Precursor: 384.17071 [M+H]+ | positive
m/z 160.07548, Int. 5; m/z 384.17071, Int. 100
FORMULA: C24H21N3O2
SMILES: c1(Cn2cccc(C(=O)Nc3cc(C)nc4ccccc34)c2=O)ccccc1C
INSTRUMENT: Orbitrap ID-X
COLLISION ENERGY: 20% (normalized)
